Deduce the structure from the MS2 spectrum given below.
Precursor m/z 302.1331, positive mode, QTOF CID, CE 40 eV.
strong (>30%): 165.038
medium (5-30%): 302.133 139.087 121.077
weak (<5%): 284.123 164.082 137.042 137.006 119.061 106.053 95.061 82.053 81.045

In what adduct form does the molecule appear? [M+H]+
Monoisotopic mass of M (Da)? 301.1249
MS2 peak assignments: 165.038 C9H9OS+; 121.077 C7H9N2+; 119.061 C7H7N2+
Q: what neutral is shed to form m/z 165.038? C7H11N3
Which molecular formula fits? C16H19N3OS
How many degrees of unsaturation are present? 9
Elucidated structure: O=C(NC1CCc2nccn2C1)c1cc2c(s1)CCCC2
